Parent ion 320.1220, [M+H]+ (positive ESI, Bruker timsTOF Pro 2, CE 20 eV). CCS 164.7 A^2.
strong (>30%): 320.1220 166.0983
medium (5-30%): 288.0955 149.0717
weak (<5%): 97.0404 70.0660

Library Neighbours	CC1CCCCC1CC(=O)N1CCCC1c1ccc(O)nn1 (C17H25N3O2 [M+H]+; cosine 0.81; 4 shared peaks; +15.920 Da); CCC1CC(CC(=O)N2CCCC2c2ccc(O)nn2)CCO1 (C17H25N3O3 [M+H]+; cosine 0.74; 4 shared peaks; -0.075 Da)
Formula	C13H16F3N3O3
Neutral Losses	CH4O (methanol) to 288.0955
Smiles	COC(CC(=O)N1CCCC1c1ccc(O)nn1)C(F)(F)F
